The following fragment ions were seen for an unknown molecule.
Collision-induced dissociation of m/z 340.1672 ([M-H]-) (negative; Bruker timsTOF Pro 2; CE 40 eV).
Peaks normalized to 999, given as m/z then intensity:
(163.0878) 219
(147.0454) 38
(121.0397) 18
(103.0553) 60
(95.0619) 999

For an [M-H]- ion, the uncharged species has mass 340.1672 + 1.0073 = 341.1745 Da.
Mass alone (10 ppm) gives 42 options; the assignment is C19H23N3O3, error +1.6 ppm, RDBE 10.
With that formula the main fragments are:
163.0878 C9H11N2O-, loss of C10H11NO2
147.0454 C9H7O2-, loss of C10H15N3O
103.0553 C8H7-, loss of C11H15N3O3
95.0619 C5H7N2-, loss of C14H15NO3
Putative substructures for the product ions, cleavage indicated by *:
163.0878 *C(=O)CC(C)n1nc(C)cc1C
95.0619 *n1nc(C)cc1C
All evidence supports C19H23N3O3 with the connectivity Cc1cc(C)n(C(C)CC(=O)N2CCc3cccc(C(=O)O)c3C2)n1.
